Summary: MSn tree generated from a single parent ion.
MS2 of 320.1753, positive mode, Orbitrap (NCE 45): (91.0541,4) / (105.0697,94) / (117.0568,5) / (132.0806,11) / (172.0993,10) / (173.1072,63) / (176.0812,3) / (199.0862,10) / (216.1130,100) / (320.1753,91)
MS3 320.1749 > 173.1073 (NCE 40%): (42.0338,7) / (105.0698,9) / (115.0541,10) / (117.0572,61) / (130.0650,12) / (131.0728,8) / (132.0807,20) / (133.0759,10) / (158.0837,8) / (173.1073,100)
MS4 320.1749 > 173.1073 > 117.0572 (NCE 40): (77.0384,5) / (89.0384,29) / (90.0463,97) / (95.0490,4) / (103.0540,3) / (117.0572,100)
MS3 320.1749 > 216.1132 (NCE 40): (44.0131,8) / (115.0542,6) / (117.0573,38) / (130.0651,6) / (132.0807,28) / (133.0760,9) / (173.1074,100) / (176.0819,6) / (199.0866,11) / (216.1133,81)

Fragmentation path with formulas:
C20H22N3O+ -(C9H9NO)-> C11H13N2+ -(C3H6N)-> C8H7N+
C20H22N3O+ -(C8H8)-> C12H14N3O+
Q: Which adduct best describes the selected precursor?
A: [M+H]+
Q: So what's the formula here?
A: C20H21N3O
Q: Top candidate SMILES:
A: Cc1cc(C)n(-c2ccc(C(=O)NC(C)c3ccccc3)cc2)n1
